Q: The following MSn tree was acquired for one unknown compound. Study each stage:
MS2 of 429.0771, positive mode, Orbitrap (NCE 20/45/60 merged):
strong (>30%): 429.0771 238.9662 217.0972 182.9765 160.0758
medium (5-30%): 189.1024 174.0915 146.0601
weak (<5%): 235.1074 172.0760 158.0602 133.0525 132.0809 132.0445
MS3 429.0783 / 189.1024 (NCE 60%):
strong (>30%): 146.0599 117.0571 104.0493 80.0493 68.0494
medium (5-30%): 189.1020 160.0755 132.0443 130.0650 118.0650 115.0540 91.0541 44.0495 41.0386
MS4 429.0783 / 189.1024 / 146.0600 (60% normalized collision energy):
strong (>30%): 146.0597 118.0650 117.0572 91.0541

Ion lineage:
C22H19Cl2N2O3+, minus C11H6Cl2O2 gives C11H13N2O+, minus C2H5N gives C9H8NO+
Precursor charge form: [M+H]+
Give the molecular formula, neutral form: C22H18Cl2N2O3
Which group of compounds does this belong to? Alkaloids and derivatives > Lupin alkaloids > Cytisine and derivatives
Assigned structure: O=C(c1ccc(-c2c(Cl)cccc2Cl)o1)N1CC2CC(C1)c1cccc(=O)n1C2
